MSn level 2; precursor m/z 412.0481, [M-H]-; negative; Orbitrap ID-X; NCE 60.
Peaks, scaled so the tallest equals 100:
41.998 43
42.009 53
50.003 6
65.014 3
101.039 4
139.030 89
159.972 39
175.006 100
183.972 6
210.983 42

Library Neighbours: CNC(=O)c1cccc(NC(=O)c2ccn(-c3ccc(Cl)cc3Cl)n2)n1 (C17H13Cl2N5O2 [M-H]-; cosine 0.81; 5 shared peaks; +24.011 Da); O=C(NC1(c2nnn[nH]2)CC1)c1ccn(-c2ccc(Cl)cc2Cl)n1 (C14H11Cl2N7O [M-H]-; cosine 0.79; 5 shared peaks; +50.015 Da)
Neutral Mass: 413.0559
Formula: C18H13Cl2N7O
Fragments: 210.983 C9H5Cl2N2-; 175.006 C9H4ClN2-; 139.030 C9H3N2-; 50.003 C3N-; 41.998 CNO-
Smiles: O=C(NC(c1ccccc1)c1nn[nH]n1)c1ccn(-c2ccc(Cl)cc2Cl)n1
